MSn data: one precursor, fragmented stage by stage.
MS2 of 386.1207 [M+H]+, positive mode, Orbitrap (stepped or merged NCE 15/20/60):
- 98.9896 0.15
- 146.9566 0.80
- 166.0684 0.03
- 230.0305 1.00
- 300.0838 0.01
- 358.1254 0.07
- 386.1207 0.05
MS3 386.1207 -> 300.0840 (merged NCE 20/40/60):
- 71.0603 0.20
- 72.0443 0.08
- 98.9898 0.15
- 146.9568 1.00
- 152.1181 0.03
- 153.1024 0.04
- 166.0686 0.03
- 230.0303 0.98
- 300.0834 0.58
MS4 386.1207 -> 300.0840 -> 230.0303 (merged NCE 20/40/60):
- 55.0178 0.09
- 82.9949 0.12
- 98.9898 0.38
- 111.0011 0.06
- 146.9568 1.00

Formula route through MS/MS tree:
C16H24N3O4S2+ -(C4H6O2)-> C12H18N3O2S2+ -(C3H6N2)-> C9H12NO2S2+
Which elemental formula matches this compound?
C16H23N3O4S2
Which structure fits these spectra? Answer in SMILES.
O=S(=O)(c1cccs1)N1CCCCC1C(=O)N1CCNC(=O)C1(C)C
